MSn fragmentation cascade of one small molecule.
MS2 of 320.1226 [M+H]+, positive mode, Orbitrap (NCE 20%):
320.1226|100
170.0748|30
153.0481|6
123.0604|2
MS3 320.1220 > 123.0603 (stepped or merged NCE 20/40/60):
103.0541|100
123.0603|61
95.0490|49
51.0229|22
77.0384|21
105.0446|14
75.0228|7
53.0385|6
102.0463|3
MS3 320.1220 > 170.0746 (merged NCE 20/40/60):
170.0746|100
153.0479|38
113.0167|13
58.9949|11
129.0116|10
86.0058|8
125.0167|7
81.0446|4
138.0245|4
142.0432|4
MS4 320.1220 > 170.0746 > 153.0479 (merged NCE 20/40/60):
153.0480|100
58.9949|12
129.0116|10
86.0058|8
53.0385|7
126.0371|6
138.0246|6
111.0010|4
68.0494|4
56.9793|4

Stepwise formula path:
C16H19FN3OS+ -(C8H11N3OS)-> C8H8F+
C16H19FN3OS+ -(C9H7FO)-> C7H12N3S+ -(H3N)-> C7H9N2S+
{"formula": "C16H18FN3OS", "smiles": "N(C(=O)CCc1ccccc1F)C1CCN(c2nccs2)C1"}
